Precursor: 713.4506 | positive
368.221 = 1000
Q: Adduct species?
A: [2M+Na]+
Q: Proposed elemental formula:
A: C21H31NO3
Q: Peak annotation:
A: 368.221 C21H31NNaO3+
Q: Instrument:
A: Bruker timsTOF Pro 2
Q: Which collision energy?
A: stepped 20/40/60 eV
Q: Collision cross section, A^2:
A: 259.3
